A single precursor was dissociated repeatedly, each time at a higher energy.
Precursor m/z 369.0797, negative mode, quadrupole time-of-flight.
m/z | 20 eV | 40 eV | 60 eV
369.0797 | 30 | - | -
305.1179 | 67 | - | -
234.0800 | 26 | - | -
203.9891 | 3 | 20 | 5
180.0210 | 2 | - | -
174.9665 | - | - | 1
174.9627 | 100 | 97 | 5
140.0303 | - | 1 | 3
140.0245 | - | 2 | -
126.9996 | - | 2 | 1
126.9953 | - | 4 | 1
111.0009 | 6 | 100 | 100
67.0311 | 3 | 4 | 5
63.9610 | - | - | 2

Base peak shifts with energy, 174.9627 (C6H4ClO2S-) first, then 111.0009 (C6H4Cl-) at the top of the ramp.
Q: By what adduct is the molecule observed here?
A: [M-H]-
Q: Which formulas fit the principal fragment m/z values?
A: 203.9891 C7H7ClNO2S-; 174.9627 C6H4ClO2S-; 111.0009 C6H4Cl-
Q: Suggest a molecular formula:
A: C15H19ClN4O3S
Q: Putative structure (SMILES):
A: CN(CC(=O)NCCCn1ccnc1)S(=O)(=O)c1ccc(Cl)cc1
